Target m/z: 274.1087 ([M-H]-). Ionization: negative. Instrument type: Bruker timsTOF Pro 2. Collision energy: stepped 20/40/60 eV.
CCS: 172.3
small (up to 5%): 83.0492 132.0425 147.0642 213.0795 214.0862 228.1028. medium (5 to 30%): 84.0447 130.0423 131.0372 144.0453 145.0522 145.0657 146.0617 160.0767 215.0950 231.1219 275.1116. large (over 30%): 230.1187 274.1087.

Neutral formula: C15H17NO4. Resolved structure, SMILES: COc1cccc2c1CCC2NC(=O)C1(C(=O)O)CC1. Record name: 1-[(4-methoxy-2,3-dihydro-1H-inden-1-yl)carbamoyl]cyclopropane-1-carboxylic acid.
